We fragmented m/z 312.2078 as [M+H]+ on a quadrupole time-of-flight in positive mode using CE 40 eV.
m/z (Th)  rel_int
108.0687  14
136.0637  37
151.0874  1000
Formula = C19H25N3O
Fragments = 151.0874 C8H11N2O+, 136.0637 C7H8N2O+
Smiles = CC(C)c1cc(C(=O)N2CCCC2Cc2ccccc2)nn1C
Name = 3-(2-benzylpyrrolidine-1-carbonyl)-1-methyl-5-(propan-2-yl)-1H-pyrazole
